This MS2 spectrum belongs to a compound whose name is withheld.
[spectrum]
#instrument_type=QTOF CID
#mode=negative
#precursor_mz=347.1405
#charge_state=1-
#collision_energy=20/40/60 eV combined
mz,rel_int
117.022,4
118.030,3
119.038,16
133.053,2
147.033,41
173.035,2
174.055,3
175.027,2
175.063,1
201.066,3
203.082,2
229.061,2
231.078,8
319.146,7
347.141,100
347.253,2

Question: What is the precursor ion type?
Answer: [M-H]-
Question: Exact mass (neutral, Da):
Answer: 348.1474
Question: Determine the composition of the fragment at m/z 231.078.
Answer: C12H11N2O3-
Question: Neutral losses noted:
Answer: CO (carbon monoxide) to 319.146
Question: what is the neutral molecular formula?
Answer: C21H20N2O3
Question: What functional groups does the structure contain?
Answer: amide, lactam, benzene ring
Question: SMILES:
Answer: O=C1COc2ccc(C(=O)N(C3CC3)C3CCc4ccccc43)cc2N1
Question: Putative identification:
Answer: N-cyclopropyl-N-(2,3-dihydro-1H-inden-1-yl)-3-oxo-3,4-dihydro-2H-1,4-benzoxazine-6-carboxamide
